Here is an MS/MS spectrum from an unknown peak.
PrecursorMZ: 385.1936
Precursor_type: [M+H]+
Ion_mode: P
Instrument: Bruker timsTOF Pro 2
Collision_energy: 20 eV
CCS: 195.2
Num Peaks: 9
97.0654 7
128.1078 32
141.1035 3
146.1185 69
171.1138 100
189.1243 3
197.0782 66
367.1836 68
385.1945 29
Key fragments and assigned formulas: 367.1836 C19H25F2N2O3+; 197.0782 C11H11F2O+; 171.1138 C8H15N2O2+; 146.1185 C7H16NO2+; 141.1035 C7H13N2O+; 128.1078 C7H14NO+; 97.0654 C6H9O+. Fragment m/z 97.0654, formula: C6H9O+. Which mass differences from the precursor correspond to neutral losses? H2O (water) to 367.1836. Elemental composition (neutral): C19H26F2N2O4. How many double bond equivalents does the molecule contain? 7. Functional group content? alcohol, urea, benzene ring. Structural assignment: CN(CC1(O)CCOCC1)C(=O)NC1CCCc2cc(OC(F)F)ccc21.
